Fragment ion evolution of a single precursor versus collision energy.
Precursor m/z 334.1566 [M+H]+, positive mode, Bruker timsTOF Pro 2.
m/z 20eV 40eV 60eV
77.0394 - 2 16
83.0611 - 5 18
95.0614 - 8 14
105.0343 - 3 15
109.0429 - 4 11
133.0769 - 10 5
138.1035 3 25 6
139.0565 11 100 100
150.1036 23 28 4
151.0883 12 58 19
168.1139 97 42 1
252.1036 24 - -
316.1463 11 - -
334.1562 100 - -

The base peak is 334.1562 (C17H21FN3O3+) when the collision energy is low and 139.0565 (C8H8FO+) when it is high.
1. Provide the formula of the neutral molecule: C17H20FN3O3
2. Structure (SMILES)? COc1ccc(CC(=O)NC2CCOC2c2ccnn2C)cc1F
3. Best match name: 2-(3-fluoro-4-methoxyphenyl)-N-[(2S,3S)-2-(1-methyl-1H-pyrazol-5-yl)oxolan-3-yl]acetamide
